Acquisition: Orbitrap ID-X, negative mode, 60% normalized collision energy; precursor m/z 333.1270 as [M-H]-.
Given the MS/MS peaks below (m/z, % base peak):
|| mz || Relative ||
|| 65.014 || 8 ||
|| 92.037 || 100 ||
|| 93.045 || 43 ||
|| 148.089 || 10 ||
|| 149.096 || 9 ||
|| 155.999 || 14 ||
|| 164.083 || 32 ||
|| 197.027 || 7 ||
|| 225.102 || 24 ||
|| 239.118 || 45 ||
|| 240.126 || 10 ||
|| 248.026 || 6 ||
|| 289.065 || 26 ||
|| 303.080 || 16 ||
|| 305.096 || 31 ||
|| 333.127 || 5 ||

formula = C17H22N2O3S
smiles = O=S(=O)(Nc1ccncc1)c1cc(C(C)(C)C)ccc1OCC
name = 5-tert-Butyl-2-ethoxy-N-pyridin-4-yl-benzenesulfonamide
